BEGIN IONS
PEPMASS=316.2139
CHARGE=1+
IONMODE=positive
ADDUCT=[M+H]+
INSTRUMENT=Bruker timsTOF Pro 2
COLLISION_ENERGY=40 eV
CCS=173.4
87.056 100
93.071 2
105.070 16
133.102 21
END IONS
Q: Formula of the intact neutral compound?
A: C17H25N5O
Q: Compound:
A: 3-[2-(3-ethyl-4H-1,2,4-triazol-4-yl)ethyl]-1-[2-(3-methylphenyl)propan-2-yl]urea
Q: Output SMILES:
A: CCc1nncn1CCNC(=O)NC(C)(C)c1cccc(C)c1
